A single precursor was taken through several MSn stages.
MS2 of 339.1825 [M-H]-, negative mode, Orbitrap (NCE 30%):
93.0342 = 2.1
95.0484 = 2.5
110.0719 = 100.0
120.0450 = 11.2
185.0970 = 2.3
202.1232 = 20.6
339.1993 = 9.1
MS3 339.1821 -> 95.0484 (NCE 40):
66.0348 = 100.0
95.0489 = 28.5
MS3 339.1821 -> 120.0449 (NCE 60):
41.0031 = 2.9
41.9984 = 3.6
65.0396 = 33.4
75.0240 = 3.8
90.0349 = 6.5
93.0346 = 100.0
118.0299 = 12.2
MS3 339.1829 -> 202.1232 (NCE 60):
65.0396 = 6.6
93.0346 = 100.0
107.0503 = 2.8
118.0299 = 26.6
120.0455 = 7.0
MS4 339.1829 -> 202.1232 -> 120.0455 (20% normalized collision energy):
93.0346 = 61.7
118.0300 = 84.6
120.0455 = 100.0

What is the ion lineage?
C19H23N4O2- -(C15H18NO2)-> C4H5N3-
C19H23N4O2- -(C12H17N3O)-> C7H6NO-
C19H23N4O2- -(C6H7N3O)-> C13H16NO- -(C6H10)-> C7H6NO-
1. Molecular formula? C19H24N4O2
2. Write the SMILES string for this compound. Cc1cc(NC(=O)NC2CC3(CCCC3)Oc3ccccc32)n(C)n1
